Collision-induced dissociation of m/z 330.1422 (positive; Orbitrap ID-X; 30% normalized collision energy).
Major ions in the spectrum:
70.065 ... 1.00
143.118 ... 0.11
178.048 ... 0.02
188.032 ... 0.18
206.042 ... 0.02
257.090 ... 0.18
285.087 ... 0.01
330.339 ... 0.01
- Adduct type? [M+H]+
- Neutral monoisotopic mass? 329.1351
- Deduce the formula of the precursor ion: C15H19F3N3O2+
- List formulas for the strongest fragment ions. 257.090 C12H12F3N2O+; 188.032 C8H5F3NO+; 143.118 C7H15N2O+; 70.065 C4H8N+
- What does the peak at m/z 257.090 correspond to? C12H12F3N2O+
- Mass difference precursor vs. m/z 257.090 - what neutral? C3H7NO
- Key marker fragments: 70.065 = pyrrolinium (proline/pyrrolidine immonium)
- Molecular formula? C15H18F3N3O2
- Degrees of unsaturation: 7
- Contained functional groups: amide; pyridine; pyrrolidine; trifluoromethyl
- Structure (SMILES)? C(=O)(C1CCCN1C(=O)Cc1cccc(C(F)(F)F)n1)N(C)C
